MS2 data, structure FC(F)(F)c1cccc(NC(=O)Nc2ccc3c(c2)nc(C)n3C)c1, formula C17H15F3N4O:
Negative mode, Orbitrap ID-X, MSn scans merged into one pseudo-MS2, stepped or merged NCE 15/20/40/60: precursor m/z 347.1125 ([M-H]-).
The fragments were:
50.0035,20;68.9957,31 (CF3-);74.0036,21;100.0193,53 (C7H2N-);120.0255,161 (C7H3FN-);
140.0316,23 (C7H4F2N-);145.0638,24;160.0376,999 (C7H5F3N-)
